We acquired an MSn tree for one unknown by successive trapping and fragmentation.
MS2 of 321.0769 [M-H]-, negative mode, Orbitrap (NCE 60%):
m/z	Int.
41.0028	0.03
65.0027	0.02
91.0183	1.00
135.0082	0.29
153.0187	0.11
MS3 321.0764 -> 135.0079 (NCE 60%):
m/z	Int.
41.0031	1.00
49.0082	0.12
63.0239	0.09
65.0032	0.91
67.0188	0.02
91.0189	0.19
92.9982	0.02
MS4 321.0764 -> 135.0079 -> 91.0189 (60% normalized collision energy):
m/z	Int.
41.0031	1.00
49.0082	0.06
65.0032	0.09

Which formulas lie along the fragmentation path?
C19H13O5- -(C12H10O2)-> C7H3O3- -(CO2)-> C6H3O-
- Based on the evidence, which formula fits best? C19H14O5
- Suggested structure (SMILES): O=C(COC(=O)c1ccc(O)cc1O)c1ccc2ccccc2c1
